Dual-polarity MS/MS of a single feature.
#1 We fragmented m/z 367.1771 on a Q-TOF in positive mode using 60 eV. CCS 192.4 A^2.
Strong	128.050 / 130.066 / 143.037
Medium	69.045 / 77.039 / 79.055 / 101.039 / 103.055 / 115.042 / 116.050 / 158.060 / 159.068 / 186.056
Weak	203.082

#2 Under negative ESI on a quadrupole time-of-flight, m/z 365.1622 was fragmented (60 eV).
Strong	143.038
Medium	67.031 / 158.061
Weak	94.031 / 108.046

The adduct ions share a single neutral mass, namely 366.1698 from 367.1771 as [M+H]+; 366.1695 from 365.1622 as [M-H]-.
Based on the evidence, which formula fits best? C20H22N4O3. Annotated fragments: from the [M+H]+ precursor, 158.060 C10H8NO+; 130.066 C9H8N+; 128.050 C9H6N+; 115.042 C8H5N+; 77.039 C6H5+. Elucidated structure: O=C(NC1CC(Cn2cccn2)CC1O)c1cc(OC)nc2ccccc12.
